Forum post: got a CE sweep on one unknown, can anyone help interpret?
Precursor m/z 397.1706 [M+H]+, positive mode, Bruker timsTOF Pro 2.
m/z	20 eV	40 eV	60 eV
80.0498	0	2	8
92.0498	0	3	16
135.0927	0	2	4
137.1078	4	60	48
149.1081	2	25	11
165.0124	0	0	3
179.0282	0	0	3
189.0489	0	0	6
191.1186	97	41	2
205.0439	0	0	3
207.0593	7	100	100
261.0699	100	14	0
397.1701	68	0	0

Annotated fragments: 207.0593 C10H11N2OS+, 191.1186 C11H15N2O+, 149.1081 C9H13N2+, 137.1078 C8H13N2+, 92.0498 C6H6N+
Neutral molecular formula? C21H24N4O2S
Output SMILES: CCN(Cc1ccccn1)C(=O)CCn1cnc2sc3c(c2c1=O)CCCC3
